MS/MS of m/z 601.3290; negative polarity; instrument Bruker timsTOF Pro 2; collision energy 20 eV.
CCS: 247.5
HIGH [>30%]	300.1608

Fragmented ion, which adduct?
[2M-H]-
Monoisotopic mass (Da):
301.1678
Molecular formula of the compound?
C18H23NO3
Top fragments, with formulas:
300.1608 C18H22NO3-
Double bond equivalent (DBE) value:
8
